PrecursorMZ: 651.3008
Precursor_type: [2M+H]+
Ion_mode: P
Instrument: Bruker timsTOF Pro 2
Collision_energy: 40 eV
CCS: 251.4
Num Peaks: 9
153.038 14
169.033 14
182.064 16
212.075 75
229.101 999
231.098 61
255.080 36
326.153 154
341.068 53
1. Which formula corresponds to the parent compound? C15H23N3O3S
2. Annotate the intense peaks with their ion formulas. 326.153 C15H24N3O3S+, 255.080 C11H15N2O3S+, 212.075 C10H14NO2S+
3. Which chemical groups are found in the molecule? sulfonamide, urea, benzene ring
4. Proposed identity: 3-(cyclopropylmethyl)-1-[2-(2,5-dimethylbenzenesulfonamido)ethyl]urea
5. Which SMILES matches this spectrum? Cc1ccc(C)c(S(=O)(=O)NCCNC(=O)NCC2CC2)c1
